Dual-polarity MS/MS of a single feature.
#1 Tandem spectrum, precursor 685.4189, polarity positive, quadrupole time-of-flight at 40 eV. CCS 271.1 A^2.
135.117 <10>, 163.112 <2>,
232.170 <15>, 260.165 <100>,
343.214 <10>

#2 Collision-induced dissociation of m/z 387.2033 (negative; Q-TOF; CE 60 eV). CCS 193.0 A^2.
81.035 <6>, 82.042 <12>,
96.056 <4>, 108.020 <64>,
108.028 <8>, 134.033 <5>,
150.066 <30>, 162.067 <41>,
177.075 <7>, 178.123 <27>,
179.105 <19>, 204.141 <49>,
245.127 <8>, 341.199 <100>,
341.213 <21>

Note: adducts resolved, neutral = 342.2058 from 685.4189 as [2M+H]+; 342.2051 from 387.2033 as [M+HCOO]-.
Q: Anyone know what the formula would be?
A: C19H26N4O2
Q: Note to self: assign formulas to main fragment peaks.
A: from the [2M+H]+ precursor, 343.214 C19H27N4O2+; 260.165 C16H22NO2+; 232.170 C15H22NO+; 135.117 C10H15+
Q: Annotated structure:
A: c1(NC(=O)C2CCCN2C(=O)C23CC4CC(CC(C4)C2)C3)cn[nH]c1
